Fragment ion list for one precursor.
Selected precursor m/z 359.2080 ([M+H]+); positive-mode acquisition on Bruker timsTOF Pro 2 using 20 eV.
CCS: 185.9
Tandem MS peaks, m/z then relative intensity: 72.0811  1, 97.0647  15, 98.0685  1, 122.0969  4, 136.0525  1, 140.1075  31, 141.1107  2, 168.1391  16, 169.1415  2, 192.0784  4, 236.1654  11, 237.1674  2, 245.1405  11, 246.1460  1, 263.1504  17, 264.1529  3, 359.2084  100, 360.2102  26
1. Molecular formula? C19H26N4O3
2. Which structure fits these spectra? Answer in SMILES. CC1(C)CN(C(=O)C2CC2(C)C)CC2(CN(C(=O)c3cnccn3)C2)O1
